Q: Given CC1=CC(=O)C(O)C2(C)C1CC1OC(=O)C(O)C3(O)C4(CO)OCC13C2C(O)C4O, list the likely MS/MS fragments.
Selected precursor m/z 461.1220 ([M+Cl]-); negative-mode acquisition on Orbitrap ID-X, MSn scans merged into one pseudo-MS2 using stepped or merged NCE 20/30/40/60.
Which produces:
(137.060 : 0.251) (287.128 : 0.161)[C17H19O4-] (377.124 : 0.229)[C19H21O8-] (389.123 : 0.161)[C20H21O8-] (407.134 : 1.000)[C20H23O9-] (461.121 : 0.284)
